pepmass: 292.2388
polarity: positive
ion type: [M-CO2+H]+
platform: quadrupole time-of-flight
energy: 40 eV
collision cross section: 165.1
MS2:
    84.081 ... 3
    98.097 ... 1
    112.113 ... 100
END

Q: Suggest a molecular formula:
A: C18H29N3O3
Q: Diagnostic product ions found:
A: 84.081 = tetrahydropyridinium (piperidine type)
Q: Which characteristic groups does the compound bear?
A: carboxylic acid; amide; tertiary amine; piperidine; piperazine
Q: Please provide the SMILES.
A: CN1CCCCC1CN1CCN(C(=O)C2(C(=O)O)CC=CC2)CC1
Q: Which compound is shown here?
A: 1-{4-[(1-methylpiperidin-2-yl)methyl]piperazine-1-carbonyl}cyclopent-3-ene-1-carboxylic acid
